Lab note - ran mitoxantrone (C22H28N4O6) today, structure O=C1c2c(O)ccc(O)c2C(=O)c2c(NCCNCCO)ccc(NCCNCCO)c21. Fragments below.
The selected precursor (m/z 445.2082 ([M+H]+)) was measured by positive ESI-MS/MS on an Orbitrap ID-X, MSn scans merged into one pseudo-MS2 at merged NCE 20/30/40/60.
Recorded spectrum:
{"peaks": [[42.034,23],[44.049,41],[45.033,24],[70.065,219],[74.060,29],[88.075,1000],[279.076,23],[283.071,27],[297.087,91],[323.102,29],[358.139,93],[445.208,77]]}
